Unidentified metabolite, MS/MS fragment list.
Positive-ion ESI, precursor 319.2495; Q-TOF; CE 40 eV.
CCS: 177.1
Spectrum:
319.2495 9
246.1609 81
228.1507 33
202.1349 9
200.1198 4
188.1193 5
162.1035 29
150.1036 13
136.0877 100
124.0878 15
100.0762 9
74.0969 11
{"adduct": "[M+H]+", "neutral_mass": "318.2420", "neutral_losses": "C4H11N (diethylamine) to 246.1609", "formula": "C18H30N4O", "rdbe": "6", "groups": "amide, aniline nitrogen, piperidine, pyrimidine", "smiles": "CCN(CC)C(=O)CCC1CCN(c2ncc(C)c(C)n2)CC1"}
